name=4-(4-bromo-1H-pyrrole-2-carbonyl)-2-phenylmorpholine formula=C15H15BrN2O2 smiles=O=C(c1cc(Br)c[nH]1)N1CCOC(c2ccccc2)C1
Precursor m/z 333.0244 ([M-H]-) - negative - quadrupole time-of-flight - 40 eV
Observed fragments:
High, > 30 %: 143.946 [C4H3BrN-] | Mid, 5–30 %: 187.935 78.919 [Br-] | Low, ≤ 5 %: 212.966 [C7H6BrN2O-] 142.937 [C4H2BrN-] 119.053
CCS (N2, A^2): 171.2
